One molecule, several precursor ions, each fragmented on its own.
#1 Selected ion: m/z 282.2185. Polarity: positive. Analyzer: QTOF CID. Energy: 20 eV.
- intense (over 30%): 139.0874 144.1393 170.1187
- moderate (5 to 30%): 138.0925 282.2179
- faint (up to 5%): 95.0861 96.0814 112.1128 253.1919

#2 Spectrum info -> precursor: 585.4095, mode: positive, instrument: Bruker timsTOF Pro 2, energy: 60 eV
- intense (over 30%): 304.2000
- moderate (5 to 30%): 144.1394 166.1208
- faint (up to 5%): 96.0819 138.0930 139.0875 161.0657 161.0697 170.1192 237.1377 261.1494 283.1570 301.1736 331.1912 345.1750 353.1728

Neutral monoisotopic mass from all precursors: 281.2112 from 282.2185 as [M+H]+; 281.2101 from 585.4095 as [2M+Na]+.
FORMULA: C15H27N3O2
FRAGMENTS: from the [M+H]+ precursor, 170.1187 C9H16NO2+, 144.1393 C8H18NO+, 139.0874 C7H11N2O+, 138.0925 C8H12NO+, 96.0814 C6H10N+
SMILES: C1C(NC(=O)N2CCC(CCOC)CC2)CC12CC2N
